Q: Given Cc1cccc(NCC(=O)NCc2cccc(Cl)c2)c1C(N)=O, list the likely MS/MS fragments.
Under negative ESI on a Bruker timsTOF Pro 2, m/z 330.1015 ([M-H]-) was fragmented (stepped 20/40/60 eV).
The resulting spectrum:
intermediate (5 to 30%) at m/z 116.0509 [C8H6N-] / 131.0618 [C8H7N2-] / 145.0775 [C9H9N2-] / 287.0957 [C16H16ClN2O-].
dominant (over 30%) at m/z 146.0613 [C9H8NO-] / 312.0911 [C17H15ClN3O-] / 330.1019 [C17H17ClN3O2-].
